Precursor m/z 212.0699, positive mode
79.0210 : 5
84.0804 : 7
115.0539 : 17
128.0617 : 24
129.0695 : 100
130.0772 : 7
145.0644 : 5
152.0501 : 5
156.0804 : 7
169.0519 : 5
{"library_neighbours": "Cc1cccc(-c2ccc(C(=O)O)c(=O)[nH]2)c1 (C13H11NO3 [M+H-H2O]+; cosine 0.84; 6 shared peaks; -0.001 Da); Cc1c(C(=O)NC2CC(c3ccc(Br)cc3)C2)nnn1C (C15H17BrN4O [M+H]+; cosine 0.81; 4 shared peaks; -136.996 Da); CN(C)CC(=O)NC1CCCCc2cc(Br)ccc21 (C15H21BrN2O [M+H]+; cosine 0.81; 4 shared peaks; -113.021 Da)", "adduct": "[M+H-H2O]+", "formula": "C13H11NO3", "fragments": "169.0519 C11H7NO+; 156.0804 C11H10N+", "smiles": "Cc1[nH]c(=O)c(C(=O)O)cc1-c1ccccc1", "instrument": "Orbitrap ID-X", "collision_energy": "NCE 45"}
